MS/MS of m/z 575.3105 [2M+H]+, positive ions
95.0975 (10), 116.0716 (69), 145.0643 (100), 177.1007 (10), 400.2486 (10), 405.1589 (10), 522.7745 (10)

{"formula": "C17H21NO3", "fragments": "145.0643 C10H9O+; 116.0716 C5H10NO2+", "rdbe": "8", "smiles": "O=C(O)C1CCN(C(=O)CC2CCc3ccccc3C2)C1", "instrument": "Bruker timsTOF Pro 2", "collision_energy": "60 eV", "ccs": "230.9"}
